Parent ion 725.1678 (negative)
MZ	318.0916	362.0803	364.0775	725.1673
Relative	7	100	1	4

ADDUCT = [2M-H]-
FORMULA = C18H18ClNO5
FRAGMENTS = 362.0803 C18H17ClNO5-
INSTRUMENT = Bruker timsTOF Pro 2
COLLISION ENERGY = 20 eV
CCS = 256.1
